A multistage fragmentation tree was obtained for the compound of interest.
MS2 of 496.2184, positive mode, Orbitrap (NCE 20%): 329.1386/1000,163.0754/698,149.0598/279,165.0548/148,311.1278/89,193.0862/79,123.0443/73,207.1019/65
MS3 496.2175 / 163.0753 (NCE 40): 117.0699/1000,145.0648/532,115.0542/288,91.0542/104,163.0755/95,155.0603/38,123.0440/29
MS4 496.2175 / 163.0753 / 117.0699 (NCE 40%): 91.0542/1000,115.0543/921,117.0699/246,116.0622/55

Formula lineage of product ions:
C24H34NO10+, minus C14H23NO8 gives C10H11O2+, minus CH2O2 gives C9H9+
- Give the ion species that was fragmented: [M+NH4]+
- Give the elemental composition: C24H30O10
- Name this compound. Oregonin
- Any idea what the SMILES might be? O=C(CCc1ccc(O)c(O)c1)CC(CCc1ccc(O)c(O)c1)OC1OCC(O)C(O)C1O
